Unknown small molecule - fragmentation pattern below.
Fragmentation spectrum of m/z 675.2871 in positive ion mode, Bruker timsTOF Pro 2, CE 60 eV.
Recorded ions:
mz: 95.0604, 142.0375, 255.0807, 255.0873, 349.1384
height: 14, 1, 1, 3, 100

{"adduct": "[2M+Na]+", "formula": "C16H18N6O2", "smiles": "CN(Cc1cnn(C)c1)C(=O)CCc1nc(-c2ccccn2)no1"}
